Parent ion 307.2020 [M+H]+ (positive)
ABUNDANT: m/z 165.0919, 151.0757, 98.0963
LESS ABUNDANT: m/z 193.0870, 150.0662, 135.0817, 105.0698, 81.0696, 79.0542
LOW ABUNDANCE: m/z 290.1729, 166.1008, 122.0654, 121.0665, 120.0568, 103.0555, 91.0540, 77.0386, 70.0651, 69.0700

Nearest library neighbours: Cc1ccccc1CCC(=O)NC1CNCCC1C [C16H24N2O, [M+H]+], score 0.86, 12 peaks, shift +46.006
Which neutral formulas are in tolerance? C10H26N8OS (-1.0 ppm), C17H26N2O3 (+1.2 ppm), C17H29ClF2 (+7.0 ppm); 14 CHNOPSFCl formulas within 10 ppm
Predicted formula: C17H26N2O3
Main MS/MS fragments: 193.0870 C11H13O3+; 165.0919 C10H13O2+; 151.0757 C9H11O2+; 135.0817 C9H11O+; 105.0698 C8H9+; 98.0963 C6H12N+; 81.0696 C6H9+; 79.0542 C6H7+
Which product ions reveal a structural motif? 91.0540 = benzyl/tropylium
2D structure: C1(C)CC(N)CCN1C(=O)CCc1cc(OC)cc(OC)c1
Instrument: Bruker timsTOF Pro 2
Which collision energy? 40 eV
CCS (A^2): 172.3
